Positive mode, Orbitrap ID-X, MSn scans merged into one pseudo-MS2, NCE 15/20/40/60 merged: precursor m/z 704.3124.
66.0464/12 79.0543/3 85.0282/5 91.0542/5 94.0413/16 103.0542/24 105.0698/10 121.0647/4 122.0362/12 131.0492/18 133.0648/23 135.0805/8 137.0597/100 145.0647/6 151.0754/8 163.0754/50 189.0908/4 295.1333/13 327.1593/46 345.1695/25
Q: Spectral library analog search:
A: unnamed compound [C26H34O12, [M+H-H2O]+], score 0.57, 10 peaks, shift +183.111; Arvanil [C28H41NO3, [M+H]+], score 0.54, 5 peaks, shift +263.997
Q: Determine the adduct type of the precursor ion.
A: [M+NH4]+
Q: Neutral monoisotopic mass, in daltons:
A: 686.2786
Q: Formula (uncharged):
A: C32H46O16
Q: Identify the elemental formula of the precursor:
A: C32H50NO16+
Q: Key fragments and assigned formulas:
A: 345.1695 C20H25O5+, 327.1593 C20H23O4+, 163.0754 C10H11O2+, 137.0597 C8H9O2+, 133.0648 C9H9O+, 131.0492 C9H7O+, 103.0542 C8H7+, 94.0413 C6H6O+
Q: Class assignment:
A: Lignans, neolignans and related compounds > Lignan glycosides
Q: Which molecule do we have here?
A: Secoisolariciresinol diglucoside
Q: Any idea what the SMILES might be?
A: COc1cc(CC(COC2OC(CO)C(O)C(O)C2O)C(COC2OC(CO)C(O)C(O)C2O)Cc2ccc(O)c(OC)c2)ccc1O
